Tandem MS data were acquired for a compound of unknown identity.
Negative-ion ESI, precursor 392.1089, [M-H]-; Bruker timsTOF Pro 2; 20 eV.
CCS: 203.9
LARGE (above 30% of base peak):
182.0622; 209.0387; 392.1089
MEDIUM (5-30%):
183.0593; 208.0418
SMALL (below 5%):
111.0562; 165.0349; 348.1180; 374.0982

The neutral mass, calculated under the [M-H]- assumption, is 392.1089 + 1.0073 = 393.1162 Da.
Mass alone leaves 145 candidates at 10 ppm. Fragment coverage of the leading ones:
C11H20N7O7P 0.0 ppm, 100%
C16H14F3N7O2 +0.2 ppm, 100%
C18H20FN3O4S +0.8 ppm, 100%
C11H20FN9O2S2 -0.9 ppm, 100%
C20H24ClNO3S -0.9 ppm, 99%
Explained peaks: C18H20FN3O4S ties C11H20N7O7P. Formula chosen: C18H20FN3O4S (+0.8 ppm, RDBE 10).
Major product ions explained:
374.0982 C18H17FN3O3S-, loss of water (H2O)
348.1180 C17H19FN3O2S-, loss of carbon dioxide (CO2)
209.0387 C9H9N2O2S-, loss of C9H10FNO2
208.0418 C10H7FNO3-, loss of C8H12N2OS
183.0593 C8H11N2OS-, loss of C10H8FNO3
182.0622 C9H9FNO2-, loss of C9H10N2O2S
Pretty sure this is O=C(Nc1nc(CC(=O)NC(Cc2ccc(F)cc2)C(=O)O)cs1)C(C)C - formula checks out as C18H20FN3O4S.
